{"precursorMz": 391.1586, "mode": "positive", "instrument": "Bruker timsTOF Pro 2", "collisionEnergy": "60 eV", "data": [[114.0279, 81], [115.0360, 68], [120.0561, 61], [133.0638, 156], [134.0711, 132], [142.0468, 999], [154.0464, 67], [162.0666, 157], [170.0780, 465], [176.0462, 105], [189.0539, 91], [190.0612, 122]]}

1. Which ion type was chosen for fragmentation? [M+H]+
2. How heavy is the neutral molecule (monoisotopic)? 390.1503
3. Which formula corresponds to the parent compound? C19H20F2N4O3
4. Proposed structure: CCOC(=O)c1c(C)nn2c(=O)cc(CN(CC)c3ccc(F)c(F)c3)[nH]c12
